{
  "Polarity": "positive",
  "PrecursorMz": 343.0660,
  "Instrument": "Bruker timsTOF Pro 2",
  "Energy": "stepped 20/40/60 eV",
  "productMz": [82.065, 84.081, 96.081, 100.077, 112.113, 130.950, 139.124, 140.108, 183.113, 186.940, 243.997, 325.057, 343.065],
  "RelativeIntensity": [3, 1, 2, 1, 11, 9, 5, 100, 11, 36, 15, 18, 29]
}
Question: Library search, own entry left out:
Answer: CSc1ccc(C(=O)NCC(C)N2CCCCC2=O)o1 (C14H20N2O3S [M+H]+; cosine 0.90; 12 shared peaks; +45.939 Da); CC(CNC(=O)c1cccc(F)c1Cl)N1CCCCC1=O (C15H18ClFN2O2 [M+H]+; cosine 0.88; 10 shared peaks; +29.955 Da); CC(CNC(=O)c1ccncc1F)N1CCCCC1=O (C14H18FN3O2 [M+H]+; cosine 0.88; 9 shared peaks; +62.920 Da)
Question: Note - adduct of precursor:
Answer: [M+H]+
Question: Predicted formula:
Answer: C14H19BrN2O3
Question: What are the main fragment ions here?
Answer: 325.057 C14H18BrN2O2+; 243.997 C9H11BrNO2+; 186.940 C6H4BrO2+; 183.113 C9H15N2O2+; 140.108 C8H14NO+; 139.124 C8H15N2+; 130.950 C4H4Br+; 112.113 C7H14N+
Question: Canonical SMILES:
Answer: Cc1cc(C(=O)NCC(C)N2CCCCC2=O)oc1Br
